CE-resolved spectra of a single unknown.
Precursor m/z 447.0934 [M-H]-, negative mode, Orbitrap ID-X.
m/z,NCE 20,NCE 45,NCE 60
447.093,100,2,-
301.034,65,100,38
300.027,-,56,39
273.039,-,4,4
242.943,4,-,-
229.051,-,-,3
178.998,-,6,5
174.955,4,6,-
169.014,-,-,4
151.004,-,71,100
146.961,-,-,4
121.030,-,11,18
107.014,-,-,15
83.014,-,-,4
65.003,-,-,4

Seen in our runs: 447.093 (C21H19O11-) tops the low-energy scan, 151.004 (C7H3O4-) tops the high-energy scan.
Question: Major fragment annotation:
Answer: 301.034 C15H9O7-; 300.027 C15H8O7-; 151.004 C7H3O4-; 107.014 C6H3O2-
Question: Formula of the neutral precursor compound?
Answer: C21H20O11
Question: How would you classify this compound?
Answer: Phenylpropanoids and polyketides / Flavonoids
Question: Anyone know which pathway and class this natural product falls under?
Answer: Shikimates and Phenylpropanoids; Flavonoids
Question: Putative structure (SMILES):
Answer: CC1OC(Oc2cc(O)c3c(=O)c(O)c(-c4ccc(O)c(O)c4)oc3c2)C(O)C(O)C1O
Question: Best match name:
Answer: Vincetoxicoside B
